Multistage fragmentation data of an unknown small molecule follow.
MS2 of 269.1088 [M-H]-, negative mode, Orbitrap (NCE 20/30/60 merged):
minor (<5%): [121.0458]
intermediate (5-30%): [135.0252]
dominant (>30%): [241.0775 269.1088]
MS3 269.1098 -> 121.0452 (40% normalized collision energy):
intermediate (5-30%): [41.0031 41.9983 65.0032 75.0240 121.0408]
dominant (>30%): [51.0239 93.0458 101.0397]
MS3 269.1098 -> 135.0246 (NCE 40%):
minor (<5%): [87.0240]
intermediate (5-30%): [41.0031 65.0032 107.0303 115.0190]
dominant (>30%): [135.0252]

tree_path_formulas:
C16H14FN2O- -(C8H8N2O)-> C8H6F-
{"formula": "C16H15FN2O", "name": "1-(4-fluorophenyl)-N-(pyridin-4-yl)cyclobutane-1-carboxamide", "smiles": "O=C(Nc1ccncc1)C1(c2ccc(F)cc2)CCC1"}
